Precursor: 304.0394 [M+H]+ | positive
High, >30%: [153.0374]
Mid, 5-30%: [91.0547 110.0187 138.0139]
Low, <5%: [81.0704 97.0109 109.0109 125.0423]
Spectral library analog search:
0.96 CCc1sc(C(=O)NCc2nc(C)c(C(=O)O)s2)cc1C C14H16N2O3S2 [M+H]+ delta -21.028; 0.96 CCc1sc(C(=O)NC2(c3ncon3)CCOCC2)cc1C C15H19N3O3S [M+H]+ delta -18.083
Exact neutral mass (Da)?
303.0312
Molecular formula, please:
C11H11F2N3OS2
Formula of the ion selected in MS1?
C11H12F2N3OS2+
Q: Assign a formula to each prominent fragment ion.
153.0374 C8H9OS+
Identify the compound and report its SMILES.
CCc1sc(C(=O)Nc2nnc(C(F)F)s2)cc1C
Instrument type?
Bruker timsTOF Pro 2
Collision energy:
20/40/60 eV combined
CCS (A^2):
241.2
